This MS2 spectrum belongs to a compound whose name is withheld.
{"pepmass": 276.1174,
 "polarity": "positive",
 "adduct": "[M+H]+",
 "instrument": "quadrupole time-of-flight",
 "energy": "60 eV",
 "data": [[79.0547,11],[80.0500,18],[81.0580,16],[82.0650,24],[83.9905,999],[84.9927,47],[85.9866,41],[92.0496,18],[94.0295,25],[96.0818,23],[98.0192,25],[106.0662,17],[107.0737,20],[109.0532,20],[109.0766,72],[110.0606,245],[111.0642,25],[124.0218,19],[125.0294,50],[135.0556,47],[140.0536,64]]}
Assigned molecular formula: C14H17N3OS. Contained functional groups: amide; pyridine; thiazole. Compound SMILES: Cc1cc(NC(=O)c2cnc(C(C)(C)C)s2)ccn1.
